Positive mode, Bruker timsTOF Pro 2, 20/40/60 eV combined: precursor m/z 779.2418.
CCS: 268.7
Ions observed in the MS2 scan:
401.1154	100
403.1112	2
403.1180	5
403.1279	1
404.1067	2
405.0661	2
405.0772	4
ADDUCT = [2M+Na]+
FORMULA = C18H22N2O5S
PRECURSOR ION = C36H44N4NaO10S2+
